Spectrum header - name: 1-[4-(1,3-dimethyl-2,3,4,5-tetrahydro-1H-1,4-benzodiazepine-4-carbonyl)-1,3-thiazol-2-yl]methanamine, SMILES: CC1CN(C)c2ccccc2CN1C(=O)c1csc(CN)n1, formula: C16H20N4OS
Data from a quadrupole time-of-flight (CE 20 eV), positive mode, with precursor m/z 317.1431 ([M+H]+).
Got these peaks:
141.0126:44[C5H5N2OS+] 145.0893:34[C10H11N+] 158.0392:38[C5H8N3OS+] 160.1132:999[C11H14N+] 181.0438:51[C8H9N2OS+] 196.0548:21[C8H10N3OS+] 198.0705:573[C8H12N3OS+] 299.1333:33[C16H19N4S+] 317.1439:443[C16H21N4OS+]
CCS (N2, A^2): 171.0
